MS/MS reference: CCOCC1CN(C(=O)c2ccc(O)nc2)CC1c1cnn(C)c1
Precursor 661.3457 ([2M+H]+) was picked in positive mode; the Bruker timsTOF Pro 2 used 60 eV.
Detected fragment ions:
m/z | Intensität %
121.0752 | 6.9
122.0243 | 71.0
135.0886 | 5.8
140.0725 | 17.3
147.0913 | 18.7
157.0912 | 4.5
157.0968 | 31.4
164.1208 | 6.8
165.1227 | 4.9
181.1360 | 15.8
183.0503 | 9.0
210.1591 | 100.0
211.1695 | 4.4
285.1350 | 4.4
331.1767 | 4.0
